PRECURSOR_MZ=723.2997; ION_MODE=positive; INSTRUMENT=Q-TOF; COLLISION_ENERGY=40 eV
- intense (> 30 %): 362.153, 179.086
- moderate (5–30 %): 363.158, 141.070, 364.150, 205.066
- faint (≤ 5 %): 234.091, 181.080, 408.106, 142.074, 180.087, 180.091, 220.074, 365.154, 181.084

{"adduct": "[2M+H]+", "neutral_mass": "361.1460", "fragments": "362.153 C18H24N3O3S+, 141.070 C11H9+", "formula": "C18H23N3O3S", "rdbe": "9", "groups": "sulfonamide; urea; benzene ring; piperidine", "smiles": "NS(=O)(=O)CC1CCN(C(=O)NCc2ccc3ccccc3c2)CC1"}
